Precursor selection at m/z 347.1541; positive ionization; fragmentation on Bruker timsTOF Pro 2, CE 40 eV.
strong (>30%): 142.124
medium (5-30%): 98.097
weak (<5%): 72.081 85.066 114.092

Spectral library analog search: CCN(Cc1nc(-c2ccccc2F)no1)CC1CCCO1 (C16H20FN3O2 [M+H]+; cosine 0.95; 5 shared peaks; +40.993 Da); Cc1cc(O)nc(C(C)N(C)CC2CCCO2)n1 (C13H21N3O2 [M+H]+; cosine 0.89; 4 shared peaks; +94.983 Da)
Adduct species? [M+H]+
Mass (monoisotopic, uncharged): 346.1463
Provide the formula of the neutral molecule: C17H22N4O2S
Q: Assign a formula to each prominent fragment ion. 142.124 C8H16NO+, 98.097 C6H12N+, 85.066 C5H9O+
Please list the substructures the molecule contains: amide; tertiary amine; benzene ring
Resolved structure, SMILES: CCN(Cc1nnc(C(=O)Nc2ccccc2)s1)CC1CCCO1
